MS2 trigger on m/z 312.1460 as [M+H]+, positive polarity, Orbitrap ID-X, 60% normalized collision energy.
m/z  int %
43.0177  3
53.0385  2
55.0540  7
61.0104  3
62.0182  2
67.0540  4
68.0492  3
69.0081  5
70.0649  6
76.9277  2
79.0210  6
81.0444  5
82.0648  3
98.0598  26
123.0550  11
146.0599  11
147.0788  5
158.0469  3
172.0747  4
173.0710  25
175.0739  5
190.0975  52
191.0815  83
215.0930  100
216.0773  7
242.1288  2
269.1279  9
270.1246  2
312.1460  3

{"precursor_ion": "C16H18N5O2+", "fragments": "190.0975 C10H12N3O+; 175.0739 C9H9N3O+; 173.0710 C10H9N2O+; 147.0788 C8H9N3+; 123.0550 C6H7N2O+", "formula": "C16H17N5O2", "groups": "methoxy; aniline nitrogen; benzene ring; pyrimidine", "smiles": "COc1ccc2c(C)nc(Nc3nc(=O)c(C)c(C)[nH]3)nc2c1"}
